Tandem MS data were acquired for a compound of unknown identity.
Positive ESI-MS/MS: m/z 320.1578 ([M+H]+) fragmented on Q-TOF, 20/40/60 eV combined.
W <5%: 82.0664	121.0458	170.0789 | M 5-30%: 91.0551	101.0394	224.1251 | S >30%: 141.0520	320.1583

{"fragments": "224.1251 C13H16F2N+, 170.0789 C9H10F2N+, 141.0520 C8H7F2+", "formula": "C17H19F2N3O", "groups": "tertiary amine, benzene ring, piperidine", "smiles": "c1cc(CN2CCC(Oc3cnccn3)CC2)cc(C(F)F)c1", "name": "2-[(1-{[3-(difluoromethyl)phenyl]methyl}piperidin-4-yl)oxy]pyrazine"}
